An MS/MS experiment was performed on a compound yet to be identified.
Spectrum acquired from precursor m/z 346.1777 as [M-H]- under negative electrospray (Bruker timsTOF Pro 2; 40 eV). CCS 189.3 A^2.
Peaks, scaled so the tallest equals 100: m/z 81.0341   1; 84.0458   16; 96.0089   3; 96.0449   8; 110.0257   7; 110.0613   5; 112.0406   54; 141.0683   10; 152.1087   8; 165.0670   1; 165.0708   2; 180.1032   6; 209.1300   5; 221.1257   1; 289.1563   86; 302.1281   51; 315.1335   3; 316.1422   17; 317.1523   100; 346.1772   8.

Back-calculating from [M-H]-, 346.1777 + 1.0073 yields a neutral mass of 347.1850 Da.
35 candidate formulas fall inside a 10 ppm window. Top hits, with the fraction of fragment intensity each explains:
C11H25N9O2S -0.6 ppm, 100%
C18H25N3O4 +1.4 ppm, 100%
C12H26N7O3P +4.3 ppm, 100%
C11H22FN9O3 +5.8 ppm, 100%
Coverage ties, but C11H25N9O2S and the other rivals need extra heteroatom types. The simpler C18H25N3O4 is right (+1.4 ppm; RDBE 8).
Proposed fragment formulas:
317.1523 C17H21N2O4-, loss of CH3N
316.1422 C17H20N2O4-, loss of CH4N
302.1281 C16H18N2O4-, loss of C2H6N
289.1563 C16H21N2O3-, loss of C2H3NO
112.0406 C5H6NO2-, loss of C13H18N2O2
Note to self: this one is Cc1cocc1C(=O)N1CC(NC(=O)C2(C)CNC(=O)C2)C(C)(C)C1, C18H25N3O4.
